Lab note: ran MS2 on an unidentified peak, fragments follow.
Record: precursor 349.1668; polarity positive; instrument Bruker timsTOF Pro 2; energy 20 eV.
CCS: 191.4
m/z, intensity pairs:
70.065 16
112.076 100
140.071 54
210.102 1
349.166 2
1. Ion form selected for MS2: [M+H]+
2. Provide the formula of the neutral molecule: C20H20N4O2
3. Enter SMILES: CC(=O)N1CCCC1C(=O)Nc1ccc(-n2ncc3ccccc32)cc1
